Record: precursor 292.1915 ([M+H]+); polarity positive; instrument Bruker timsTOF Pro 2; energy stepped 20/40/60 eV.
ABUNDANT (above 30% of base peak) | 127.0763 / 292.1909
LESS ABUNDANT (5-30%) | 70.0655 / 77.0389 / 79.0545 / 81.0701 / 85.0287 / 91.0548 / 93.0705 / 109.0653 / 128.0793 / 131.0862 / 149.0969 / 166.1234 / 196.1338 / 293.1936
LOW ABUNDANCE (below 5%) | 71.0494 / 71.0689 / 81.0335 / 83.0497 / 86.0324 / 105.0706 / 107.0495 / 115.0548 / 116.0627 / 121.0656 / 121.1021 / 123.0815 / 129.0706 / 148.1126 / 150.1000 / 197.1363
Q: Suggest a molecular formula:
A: C17H25NO3
Q: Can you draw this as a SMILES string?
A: CCc1ccc(C2CCCN2C(=O)CCC2CCCO2)o1
